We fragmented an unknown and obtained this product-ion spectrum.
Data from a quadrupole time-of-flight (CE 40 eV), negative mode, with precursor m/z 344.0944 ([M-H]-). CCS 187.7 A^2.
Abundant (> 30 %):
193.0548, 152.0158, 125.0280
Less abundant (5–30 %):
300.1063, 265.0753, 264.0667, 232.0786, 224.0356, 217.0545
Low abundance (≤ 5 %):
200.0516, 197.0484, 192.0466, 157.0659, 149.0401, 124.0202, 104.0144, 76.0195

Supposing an [M-H]- ion, M works out to 344.0944 + 1.0073 = 345.1017 Da.
Candidates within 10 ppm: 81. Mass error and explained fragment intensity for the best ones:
C18H16FNO5 +1.2 ppm, 100%
C14H15N7O2S +2.6 ppm, 100%
C21H15NO4 +4.5 ppm, 100%
C18H19NO4S -5.2 ppm, 100%
NOTE: C18H16FNO5 and C21H15NO4 tie on coverage -> reporting C18H16FNO5 (+1.2 ppm, RDBE 11)
Annotated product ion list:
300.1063 C17H15FNO3-, loss of carbon dioxide (CO2)
232.0786 C13H11FNO2-, loss of C5H4O3
224.0356 C13H6NO3-, loss of C5H9FO2
217.0545 C12H8FNO2-, loss of C6H7O3
193.0548 C10H8FNO2-, loss of C8H7O3
152.0158 C7H3FNO2-, loss of C11H12O3
125.0280 C6H4FNO-, loss of C12H11O4
Fragment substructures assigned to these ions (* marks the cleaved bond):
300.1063 *C1(C(=O)Nc2ccc(Oc3ccccc3OC)c(F)c2)CC1
232.0786 *Nc1ccc(Oc2ccccc2OC)c(F)c1
217.0545 *Nc1ccc(Oc2ccccc2O*)c(F)c1
193.0548 *Oc1ccc(NC(=O)C2(*)CC2)cc1F
Identity: 1-{[3-fluoro-4-(2-methoxyphenoxy)phenyl]carbamoyl}cyclopropane-1-carboxylic acid, C18H16FNO5, structure c1(NC(=O)C2(C(=O)O)CC2)ccc(Oc2ccccc2OC)c(F)c1.
